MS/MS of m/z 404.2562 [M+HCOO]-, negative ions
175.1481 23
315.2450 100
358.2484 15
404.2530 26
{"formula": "C21H33N3O2", "fragments": "358.2484 C21H32N3O2-; 315.2450 C20H31N2O-; 175.1481 C13H19-", "groups": "amide, urea, benzene ring, piperidine", "smiles": "Cc1cc(C(C)(C)C)cc(C)c1CCNC(=O)C1CCN(C(N)=O)CC1", "instrument": "Bruker timsTOF Pro 2", "collision_energy": "20/40/60 eV combined", "ccs": "212.0"}
